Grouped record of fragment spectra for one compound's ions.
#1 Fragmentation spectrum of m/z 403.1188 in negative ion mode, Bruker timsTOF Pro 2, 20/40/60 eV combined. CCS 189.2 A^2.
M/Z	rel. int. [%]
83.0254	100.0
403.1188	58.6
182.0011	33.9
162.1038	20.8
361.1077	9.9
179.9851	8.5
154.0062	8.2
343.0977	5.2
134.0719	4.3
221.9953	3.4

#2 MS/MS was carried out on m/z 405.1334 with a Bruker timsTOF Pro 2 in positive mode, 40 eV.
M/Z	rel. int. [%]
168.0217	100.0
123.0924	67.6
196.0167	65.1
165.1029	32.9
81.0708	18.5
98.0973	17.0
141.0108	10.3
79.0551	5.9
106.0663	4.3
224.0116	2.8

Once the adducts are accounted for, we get 404.1261 from 403.1188 as [M-H]-; 404.1261 from 405.1334 as [M+H]+.
{"formula": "C19H21ClN4O4", "fragments": "from the [M-H]- precursor, 361.1077 C17H18ClN4O3-, 182.0011 C8H5ClNO2-, 179.9851 C8H3ClNO2-, 162.1038 C9H12N3-, 83.0254 C3H3N2O-", "smiles": "Cc1nc(C2(NC(=O)CN3C(=O)COc4ccc(Cl)cc43)CCCCC2)no1"}
